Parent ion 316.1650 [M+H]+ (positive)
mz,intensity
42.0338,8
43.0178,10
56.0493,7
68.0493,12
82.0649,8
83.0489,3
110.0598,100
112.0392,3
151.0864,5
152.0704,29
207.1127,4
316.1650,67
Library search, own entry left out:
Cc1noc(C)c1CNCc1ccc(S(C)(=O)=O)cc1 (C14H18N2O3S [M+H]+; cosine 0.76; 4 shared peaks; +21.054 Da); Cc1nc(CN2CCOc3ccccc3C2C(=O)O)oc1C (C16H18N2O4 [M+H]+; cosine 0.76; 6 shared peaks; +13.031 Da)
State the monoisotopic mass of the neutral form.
315.1583
From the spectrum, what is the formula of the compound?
C17H21N3O3
What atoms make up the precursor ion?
C17H22N3O3+
Double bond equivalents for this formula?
9
SMILES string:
Cc1cc(OC2CN(C(=O)CCc3c(C)noc3C)C2)ccn1
Instrument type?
Orbitrap ID-X, MSn scans merged into one pseudo-MS2
Collision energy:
merged NCE 20/30/40/60
